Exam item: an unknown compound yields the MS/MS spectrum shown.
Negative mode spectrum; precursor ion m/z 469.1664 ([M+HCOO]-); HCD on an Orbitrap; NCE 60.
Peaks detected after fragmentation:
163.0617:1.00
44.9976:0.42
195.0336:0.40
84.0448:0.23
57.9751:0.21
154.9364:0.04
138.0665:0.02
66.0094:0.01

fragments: 84.0448 C4H6NO-
formula: C21H24N6O2S
rdbe: 13
smiles: O=C(NCCc1c[nH]c2ccccc12)C1CCCN1c1nnc(N2CCCC2=O)s1
